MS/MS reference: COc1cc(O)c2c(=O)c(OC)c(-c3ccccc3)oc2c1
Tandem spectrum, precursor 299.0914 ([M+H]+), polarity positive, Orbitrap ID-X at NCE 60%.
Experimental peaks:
- tall (>30%): 255.0653 [C15H11O4+] / 283.0605 [C16H11O5+]
- medium (5-30%): 105.0331 / 213.0547 / 227.0703 [C14H11O3+] / 241.0496 [C14H9O4+] / 256.0731 [C15H12O4+] / 284.0683 [C16H12O5+]
- short (<5%): 150.0309 / 151.0386 / 182.0726 / 197.0598 / 225.0548 [C14H9O3+] / 240.0416 [C14H8O4+] / 254.0573 [C15H10O4+] / 268.0368 [C15H8O5+]
